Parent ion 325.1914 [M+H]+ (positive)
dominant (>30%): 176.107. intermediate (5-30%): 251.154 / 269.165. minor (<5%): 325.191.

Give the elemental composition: C20H24N2O2. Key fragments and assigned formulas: 269.165 C17H21N2O+; 251.154 C17H19N2+; 176.107 C11H14NO+. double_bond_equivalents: 10. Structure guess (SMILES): C(CN(C(=O)CC)c1ccccc1)N(C(=O)CC)c1ccccc1. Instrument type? Orbitrap ID-X. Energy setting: 20% (normalized).
